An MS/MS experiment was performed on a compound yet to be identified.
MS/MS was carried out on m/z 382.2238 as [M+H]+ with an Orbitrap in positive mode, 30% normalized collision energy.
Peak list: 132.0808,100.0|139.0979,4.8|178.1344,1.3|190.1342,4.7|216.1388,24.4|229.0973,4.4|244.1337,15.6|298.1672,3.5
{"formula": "C21H27N5O2", "smiles": "Cc1nnc2n1CCN(C(=O)C1Cc3ccccc3CN1C(=O)CC(C)C)C2"}
